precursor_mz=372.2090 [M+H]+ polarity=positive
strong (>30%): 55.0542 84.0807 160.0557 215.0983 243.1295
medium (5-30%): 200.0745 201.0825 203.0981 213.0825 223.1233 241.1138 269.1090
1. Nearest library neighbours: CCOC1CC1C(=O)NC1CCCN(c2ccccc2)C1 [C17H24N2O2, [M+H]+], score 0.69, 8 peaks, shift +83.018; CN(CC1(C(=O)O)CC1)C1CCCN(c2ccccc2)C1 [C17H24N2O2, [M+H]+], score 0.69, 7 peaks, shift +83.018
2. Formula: C21H26FN3O2
3. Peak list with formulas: 243.1295 C15H16FN2+; 241.1138 C15H14FN2+; 223.1233 C15H15N2+; 215.0983 C13H12FN2+; 213.0825 C13H10FN2+; 160.0557 C10H7FN+; 84.0807 C5H10N+; 55.0542 C4H7+
4. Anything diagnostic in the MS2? 84.0807 = tetrahydropyridinium (piperidine type)
5. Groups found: amide, methoxy, benzene ring, pyridine, piperidine, aryl fluoride
6. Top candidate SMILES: COCc1cc(N2CCCC(C(=O)NCC3CC3)C2)c2cc(F)ccc2n1
7. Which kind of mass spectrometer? Orbitrap ID-X
8. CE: 60% (normalized)
